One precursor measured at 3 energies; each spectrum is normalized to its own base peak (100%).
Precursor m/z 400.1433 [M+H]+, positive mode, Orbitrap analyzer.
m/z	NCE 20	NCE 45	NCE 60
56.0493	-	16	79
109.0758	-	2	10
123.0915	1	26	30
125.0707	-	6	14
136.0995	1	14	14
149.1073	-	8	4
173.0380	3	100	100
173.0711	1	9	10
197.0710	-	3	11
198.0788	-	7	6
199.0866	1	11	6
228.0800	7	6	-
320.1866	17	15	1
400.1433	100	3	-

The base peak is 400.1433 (C19H22N5O3S+) when the collision energy is low and 173.0380 (C6H9N2O2S+) when it is high.
Formula: C19H21N5O3S. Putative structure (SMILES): Cc1nn(C)c(C)c1S(=O)(=O)N1CC(n2nc(-c3ccccc3)ccc2=O)C1.
